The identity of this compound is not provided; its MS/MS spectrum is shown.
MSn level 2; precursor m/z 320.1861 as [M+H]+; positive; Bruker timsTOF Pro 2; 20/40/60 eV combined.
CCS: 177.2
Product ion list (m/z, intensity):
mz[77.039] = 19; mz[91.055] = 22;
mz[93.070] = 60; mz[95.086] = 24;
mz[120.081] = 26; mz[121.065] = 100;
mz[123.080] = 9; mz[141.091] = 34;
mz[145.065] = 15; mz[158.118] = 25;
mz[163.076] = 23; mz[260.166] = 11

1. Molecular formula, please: C18H25NO4
2. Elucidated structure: Cc1ccccc1C(CC(=O)O)NC(=O)CCC1CCOCC1
